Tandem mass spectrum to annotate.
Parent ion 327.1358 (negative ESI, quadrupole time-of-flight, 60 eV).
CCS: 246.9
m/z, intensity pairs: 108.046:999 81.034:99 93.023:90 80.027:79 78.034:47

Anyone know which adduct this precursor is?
[M-H]-
The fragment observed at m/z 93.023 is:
C5H3NO-
Formula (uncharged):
C18H20N2O4
Rings/DBs:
10
Candidate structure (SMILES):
CCC(CNC(=O)c1cccc(=O)n1C)(C(=O)O)c1ccccc1
